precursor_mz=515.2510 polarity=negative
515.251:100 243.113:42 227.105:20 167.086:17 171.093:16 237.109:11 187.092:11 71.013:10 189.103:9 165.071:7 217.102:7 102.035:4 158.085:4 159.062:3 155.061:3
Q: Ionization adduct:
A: [M-H]-
Q: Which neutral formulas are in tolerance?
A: C20H42Cl2N6O5 (-2.1 ppm), C29H35F3N2O3 (-3.3 ppm), C19H41FN6O5S2 (+3.7 ppm), C19H41N4O10P (+4.4 ppm), C22H32N10O5 (+5.0 ppm); 122 CHNOPSFCl formulas within 5 ppm
Q: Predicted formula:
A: C29H35F3N2O3
Q: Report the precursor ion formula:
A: C29H34F3N2O3-
Q: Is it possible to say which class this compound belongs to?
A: Benzenoids > Benzene and substituted derivatives > Trifluoromethylbenzenes
Q: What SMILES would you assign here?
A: C(C)c1cc(C(C)=NOCc2ccc(C3CCCCC3)c(C(F)(F)F)c2)ccc1CN1CC(C(=O)O)C1
Q: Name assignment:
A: Siponimod
Q: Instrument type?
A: Orbitrap ID-X, MSn scans merged into one pseudo-MS2
Q: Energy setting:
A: stepped or merged NCE 20/40/45/60
